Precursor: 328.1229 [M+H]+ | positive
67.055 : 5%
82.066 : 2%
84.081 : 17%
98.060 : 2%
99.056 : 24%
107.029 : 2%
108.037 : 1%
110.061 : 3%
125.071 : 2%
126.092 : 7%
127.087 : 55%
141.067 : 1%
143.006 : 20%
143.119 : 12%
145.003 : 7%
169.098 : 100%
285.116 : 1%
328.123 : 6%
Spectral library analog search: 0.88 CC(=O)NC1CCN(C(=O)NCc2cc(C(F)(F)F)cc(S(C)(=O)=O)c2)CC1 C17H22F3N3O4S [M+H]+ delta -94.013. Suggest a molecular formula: C15H19ClFN3O2. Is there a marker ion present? 84.081 = tetrahydropyridinium (piperidine type). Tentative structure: CC(=O)NC1CCN(C(=O)NCc2ccc(F)c(Cl)c2)CC1. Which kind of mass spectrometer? Bruker timsTOF Pro 2. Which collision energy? 20/40/60 eV combined. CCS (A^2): 174.3.
